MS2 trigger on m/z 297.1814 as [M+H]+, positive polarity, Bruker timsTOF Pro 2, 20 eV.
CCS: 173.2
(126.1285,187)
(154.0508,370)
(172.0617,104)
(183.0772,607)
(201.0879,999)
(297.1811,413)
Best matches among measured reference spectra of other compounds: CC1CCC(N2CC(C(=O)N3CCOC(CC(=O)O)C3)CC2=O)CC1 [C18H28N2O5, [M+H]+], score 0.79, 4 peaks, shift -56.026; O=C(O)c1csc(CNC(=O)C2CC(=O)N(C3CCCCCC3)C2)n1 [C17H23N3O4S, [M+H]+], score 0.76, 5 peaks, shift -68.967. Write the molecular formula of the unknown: C15H24N2O4. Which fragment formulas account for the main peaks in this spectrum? 201.0879 C8H13N2O4+; 183.0772 C8H11N2O3+; 172.0617 C7H10NO4+; 154.0508 C7H8NO3+; 126.1285 C8H16N+. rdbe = 5. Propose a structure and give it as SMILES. C1(N2CC(C(=O)NCCC(=O)O)CC2=O)CCCCCC1.
